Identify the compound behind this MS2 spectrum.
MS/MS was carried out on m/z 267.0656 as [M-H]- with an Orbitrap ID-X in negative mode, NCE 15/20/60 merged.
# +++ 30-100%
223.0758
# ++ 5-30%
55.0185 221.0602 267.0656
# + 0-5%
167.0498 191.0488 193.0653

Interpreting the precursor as [M-H]- gives M = 267.0656 + 1.0073, i.e. 268.0729 Da.
Within 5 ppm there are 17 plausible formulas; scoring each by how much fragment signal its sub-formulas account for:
C16H12O4 -2.5 ppm, 99%
C7H14FN4O4P -3.0 ppm, 99%
C8H14ClFN4O3 -3.6 ppm, 99%
Tie-break: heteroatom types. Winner C16H12O4 (-2.5 ppm, RDBE 11); runner-up C7H14FN4O4P needs more element kinds.
Going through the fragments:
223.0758 C15H11O2-, loss of carbon dioxide (CO2)
221.0602 C15H9O2-, loss of formic acid (or H2O + CO) (CH2O2)
167.0498 C12H7O-, loss of C4H4O3
55.0185 C3H3O-, loss of C13H8O3
Which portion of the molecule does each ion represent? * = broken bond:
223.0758 *CCC(=O)c1ccc2oc3ccccc3c2c1
221.0602 *CCC(=O)c1ccc2oc3ccccc3c2c1
167.0498 *c1ccc2oc3ccccc3c2c1
Compound: Furobufen. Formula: C16H12O4. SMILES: O=C(O)CCC(=O)c1ccc2oc3ccccc3c2c1.
Compound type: Organoheterocyclic compounds > Benzofurans > Dibenzofurans
